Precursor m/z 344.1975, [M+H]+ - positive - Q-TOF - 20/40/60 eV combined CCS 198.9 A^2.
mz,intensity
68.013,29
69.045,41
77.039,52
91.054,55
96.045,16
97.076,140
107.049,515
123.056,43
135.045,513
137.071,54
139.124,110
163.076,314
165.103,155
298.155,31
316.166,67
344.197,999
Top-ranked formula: C19H25N3O3
Formula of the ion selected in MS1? C19H26N3O3+
Major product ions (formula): 316.166 C17H22N3O3+, 165.103 C9H13N2O+, 163.076 C10H11O2+, 139.124 C8H15N2+, 135.045 C8H7O2+, 107.049 C7H7O+, 97.076 C5H9N2+, 91.054 C7H7+
Index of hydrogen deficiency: 9
Does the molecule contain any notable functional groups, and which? ester, amide, benzene ring, pyrazole
Which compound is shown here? ethyl 4-({[1-ethyl-3-(propan-2-yl)-1H-pyrazol-4-yl]formamido}methyl)benzoate
Q: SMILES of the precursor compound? CCOC(=O)c1ccc(CNC(=O)c2cn(CC)nc2C(C)C)cc1
